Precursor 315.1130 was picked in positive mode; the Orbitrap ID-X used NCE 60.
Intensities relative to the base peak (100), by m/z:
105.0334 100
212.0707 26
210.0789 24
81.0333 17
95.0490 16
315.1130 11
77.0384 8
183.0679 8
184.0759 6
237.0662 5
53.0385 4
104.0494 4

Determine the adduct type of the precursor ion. [M+H]+. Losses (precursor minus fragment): C6H6 (benzene) to 237.0662. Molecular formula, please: C20H14N2O2. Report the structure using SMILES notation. O=C(Nc1ccc2nc(-c3ccccc3)oc2c1)c1ccccc1. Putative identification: N-(2-phenyl-1,3-benzoxazol-6-yl)benzamide.
